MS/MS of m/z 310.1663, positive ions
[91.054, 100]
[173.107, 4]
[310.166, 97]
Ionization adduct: [M+H]+. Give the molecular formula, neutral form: C17H19N5O. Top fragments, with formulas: 173.107 C11H13N2+, 91.054 C7H7+. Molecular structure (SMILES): Cc1nn(Cc2ccccc2)c(C)c1NC(=O)c1ccnn1C. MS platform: Orbitrap ID-X. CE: 20% (normalized).
